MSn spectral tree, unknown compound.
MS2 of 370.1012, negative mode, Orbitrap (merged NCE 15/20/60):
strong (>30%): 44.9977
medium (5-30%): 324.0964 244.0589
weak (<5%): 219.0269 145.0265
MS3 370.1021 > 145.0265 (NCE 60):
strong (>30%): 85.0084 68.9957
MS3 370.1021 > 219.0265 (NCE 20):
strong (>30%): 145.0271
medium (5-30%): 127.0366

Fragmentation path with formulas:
C16H15F3N3O4- -(C9H11N3O4)-> C7H4F3-
ADDUCT: [M+HCOO]-
FORMULA: C15H14F3N3O2
SMILES: FC(F)(F)c1cccc(C(O)C(=O)N2CCn3ccnc3C2)c1
